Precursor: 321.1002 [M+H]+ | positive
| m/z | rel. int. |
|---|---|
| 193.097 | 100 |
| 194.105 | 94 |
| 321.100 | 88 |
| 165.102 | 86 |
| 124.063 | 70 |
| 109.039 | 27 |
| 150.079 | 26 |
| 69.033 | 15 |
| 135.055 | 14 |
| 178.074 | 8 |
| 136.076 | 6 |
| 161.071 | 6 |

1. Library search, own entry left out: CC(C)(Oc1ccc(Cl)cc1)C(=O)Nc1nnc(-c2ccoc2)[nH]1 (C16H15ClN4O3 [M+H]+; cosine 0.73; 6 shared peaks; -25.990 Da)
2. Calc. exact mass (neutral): 320.0928
3. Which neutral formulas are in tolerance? C16H17ClN2O3 (+0.5 ppm), C9H23Cl2N4O2P (-2.0 ppm), C10H12N10OS (+4.1 ppm), C13H24Cl2F2S (-4.6 ppm); 34 CHNOPSFCl formulas within 5 ppm
4. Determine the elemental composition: C16H17ClN2O3
5. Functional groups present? amide; methoxy; benzene ring; pyridine; aryl chloride
6. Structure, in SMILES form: COc1ccc(NC(=O)C(C)(C)Oc2ccc(Cl)cc2)cn1
7. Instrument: Orbitrap ID-X
8. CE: NCE 20/30/60 merged
